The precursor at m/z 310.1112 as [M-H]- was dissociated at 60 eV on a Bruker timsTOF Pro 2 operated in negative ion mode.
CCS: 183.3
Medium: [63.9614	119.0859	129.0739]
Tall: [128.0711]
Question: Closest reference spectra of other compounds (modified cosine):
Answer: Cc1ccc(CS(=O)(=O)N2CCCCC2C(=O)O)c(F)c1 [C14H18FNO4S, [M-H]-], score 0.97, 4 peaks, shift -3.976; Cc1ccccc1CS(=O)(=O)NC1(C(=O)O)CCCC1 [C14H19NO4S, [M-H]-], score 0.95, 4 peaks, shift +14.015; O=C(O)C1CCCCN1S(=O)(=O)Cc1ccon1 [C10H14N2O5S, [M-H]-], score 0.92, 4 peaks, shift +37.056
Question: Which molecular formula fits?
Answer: C15H21NO4S
Question: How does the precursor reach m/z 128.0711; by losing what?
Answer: C9H10O2S
Question: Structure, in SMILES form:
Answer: Cc1cccc(C)c1CS(=O)(=O)N(CC(=O)O)CC1CC1
